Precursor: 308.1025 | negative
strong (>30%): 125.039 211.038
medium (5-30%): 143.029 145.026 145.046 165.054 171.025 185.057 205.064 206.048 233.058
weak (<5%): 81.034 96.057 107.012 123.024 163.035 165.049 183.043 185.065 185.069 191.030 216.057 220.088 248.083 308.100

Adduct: [M-H]-
Candidate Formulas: C12H15F4N3O2 (-0.9 ppm), C15H14F3N3O (+2.8 ppm), C14H25Cl2NS (+4.2 ppm), C7H18F3N5O3S (+5.0 ppm); 39 CHNOPSFCl formulas within 10 ppm
Formula: C15H14F3N3O
Smiles: Cn1cc(NC(=O)C2CC2c2ccccc2C(F)(F)F)cn1
Name: N-(1-methyl-1H-pyrazol-4-yl)-2-[2-(trifluoromethyl)phenyl]cyclopropane-1-carboxamide
Instrument: Bruker timsTOF Pro 2
Collision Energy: 40 eV
